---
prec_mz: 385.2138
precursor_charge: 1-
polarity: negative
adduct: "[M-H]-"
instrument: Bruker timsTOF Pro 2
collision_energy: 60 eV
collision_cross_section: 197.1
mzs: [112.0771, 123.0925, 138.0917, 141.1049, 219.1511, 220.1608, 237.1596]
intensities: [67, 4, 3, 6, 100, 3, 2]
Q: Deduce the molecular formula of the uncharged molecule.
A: C22H30N2O4
Q: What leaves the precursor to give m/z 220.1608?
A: C9H9O3
Q: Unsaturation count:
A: 9
Q: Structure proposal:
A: O=C(NCC(C(=O)O)c1ccccc1)C1CCC(NC(=O)C2CCCC2)CC1
